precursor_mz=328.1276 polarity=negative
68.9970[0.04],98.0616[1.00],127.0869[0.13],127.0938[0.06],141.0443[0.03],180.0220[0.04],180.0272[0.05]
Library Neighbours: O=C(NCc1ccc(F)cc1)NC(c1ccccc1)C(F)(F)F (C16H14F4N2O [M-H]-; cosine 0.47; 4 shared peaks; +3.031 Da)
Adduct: [M-H]-
Candidate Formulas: C20H21ClFN (+0.7 ppm), C15H18F3N3O2 (-0.7 ppm), C12H19F4N3O3 (-4.2 ppm), C14H23ClF3NO2 (-6.3 ppm), C11H14F3N9 (+7.4 ppm); 46 CHNOPSFCl formulas within 10 ppm
Formula: C15H18F3N3O2
Precursor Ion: C15H17F3N3O2-
Fragments: 141.0443 C9H5N2-, 127.0869 C6H11N2O-, 98.0616 C5H8NO-, 68.9970 CF3-
Smiles: CCNC(=O)C1CN(C(=O)NC(c2ccccc2)C(F)(F)F)C1
Instrument: Bruker timsTOF Pro 2
Collision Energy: 60 eV
Ccs: 172.9
